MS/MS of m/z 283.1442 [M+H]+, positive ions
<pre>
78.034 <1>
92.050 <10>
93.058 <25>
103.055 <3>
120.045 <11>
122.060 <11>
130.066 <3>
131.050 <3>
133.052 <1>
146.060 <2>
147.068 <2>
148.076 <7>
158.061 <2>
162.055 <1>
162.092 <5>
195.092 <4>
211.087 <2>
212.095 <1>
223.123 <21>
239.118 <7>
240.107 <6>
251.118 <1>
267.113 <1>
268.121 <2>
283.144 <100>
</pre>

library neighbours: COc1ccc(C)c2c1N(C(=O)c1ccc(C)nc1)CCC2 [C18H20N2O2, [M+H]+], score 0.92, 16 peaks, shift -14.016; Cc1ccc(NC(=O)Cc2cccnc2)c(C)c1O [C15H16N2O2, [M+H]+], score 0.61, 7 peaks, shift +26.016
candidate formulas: C17H18N2O2 (+0.3 ppm), C7H16F2N8O2 (+1.8 ppm), C11H23ClN2O4 (+8.1 ppm), C10H23N2O5P (+8.7 ppm); 24 CHNOPSFCl formulas within 10 ppm
formula: C17H18N2O2
smiles: COc1cccc2c1N(C(=O)c1ccc(C)nc1)CCC2
instrument: Bruker timsTOF Pro 2
collision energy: 20/40/60 eV combined
ccs: 165.3
